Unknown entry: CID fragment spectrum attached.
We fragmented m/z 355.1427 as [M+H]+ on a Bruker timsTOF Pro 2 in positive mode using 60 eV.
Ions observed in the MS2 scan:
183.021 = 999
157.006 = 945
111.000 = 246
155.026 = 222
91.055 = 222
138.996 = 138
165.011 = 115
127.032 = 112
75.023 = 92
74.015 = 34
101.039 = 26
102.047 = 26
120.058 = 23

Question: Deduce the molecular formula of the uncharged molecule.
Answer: C17H23ClN2O4
Question: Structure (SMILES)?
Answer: C1COc2cc(Cl)c(CN3CCCC3(COC)C(=O)NC)cc2O1
